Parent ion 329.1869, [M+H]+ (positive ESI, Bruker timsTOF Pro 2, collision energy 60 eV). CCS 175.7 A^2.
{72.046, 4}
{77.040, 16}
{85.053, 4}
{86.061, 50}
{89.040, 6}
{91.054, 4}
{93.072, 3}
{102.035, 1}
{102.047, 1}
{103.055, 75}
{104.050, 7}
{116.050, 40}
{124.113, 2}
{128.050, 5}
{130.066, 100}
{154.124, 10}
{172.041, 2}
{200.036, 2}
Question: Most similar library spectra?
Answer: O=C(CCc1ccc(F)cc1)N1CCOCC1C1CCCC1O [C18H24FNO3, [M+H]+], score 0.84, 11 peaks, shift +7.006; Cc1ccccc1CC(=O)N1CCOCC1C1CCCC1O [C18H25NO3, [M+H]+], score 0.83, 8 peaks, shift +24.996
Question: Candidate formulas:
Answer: C9H25FN8O2S (-2.7 ppm), C19H24N2O3 (+2.8 ppm), C14H30FO5P (-5.7 ppm), C13H25N6O2P (+6.0 ppm); 37 CHNOPSFCl formulas within 10 ppm
Question: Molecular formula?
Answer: C19H24N2O3
Question: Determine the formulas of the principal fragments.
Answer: 130.066 C9H8N+, 103.055 C8H7+, 86.061 C4H8NO+
Question: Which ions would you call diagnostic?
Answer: 91.054 = benzyl/tropylium; 77.040 = phenyl
Question: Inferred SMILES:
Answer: O=C(CCc1ccc(C#N)cc1)N1CCOCC1C1CCCC1O
Question: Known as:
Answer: 4-{3-[3-(2-hydroxycyclopentyl)morpholin-4-yl]-3-oxopropyl}benzonitrile
